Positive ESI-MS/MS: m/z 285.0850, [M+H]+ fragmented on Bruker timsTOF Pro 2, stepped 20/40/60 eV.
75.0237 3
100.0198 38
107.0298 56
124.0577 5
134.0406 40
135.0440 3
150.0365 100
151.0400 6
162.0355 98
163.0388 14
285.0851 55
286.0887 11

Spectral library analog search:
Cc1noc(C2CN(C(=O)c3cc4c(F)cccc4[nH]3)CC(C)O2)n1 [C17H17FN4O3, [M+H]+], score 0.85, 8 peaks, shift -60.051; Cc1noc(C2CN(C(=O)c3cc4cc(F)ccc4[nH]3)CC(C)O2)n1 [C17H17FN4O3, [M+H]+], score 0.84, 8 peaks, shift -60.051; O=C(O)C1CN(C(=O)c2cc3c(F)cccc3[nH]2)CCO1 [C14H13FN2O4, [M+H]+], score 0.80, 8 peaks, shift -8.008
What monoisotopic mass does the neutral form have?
284.0773
Neutral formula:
C13H11F3N2O2
SMILES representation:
c1(C(=O)N2CC(O)(C(F)F)C2)cc2cc(F)ccc2[nH]1
Chemical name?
3-(difluoromethyl)-1-(5-fluoro-1H-indole-2-carbonyl)azetidin-3-ol
